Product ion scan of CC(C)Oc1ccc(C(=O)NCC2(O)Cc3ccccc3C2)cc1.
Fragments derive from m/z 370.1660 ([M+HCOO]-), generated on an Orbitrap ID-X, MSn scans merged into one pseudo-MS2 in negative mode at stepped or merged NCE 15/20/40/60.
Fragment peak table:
major (> 30 %): 41.9983 44.9976 178.0871 324.1603. moderate (5–30 %): 92.0267 120.0216 132.0454 148.0402 175.0274 176.0351 306.1496. minor (≤ 5 %): 93.0346 105.0710 115.0553 149.0481 219.0899.
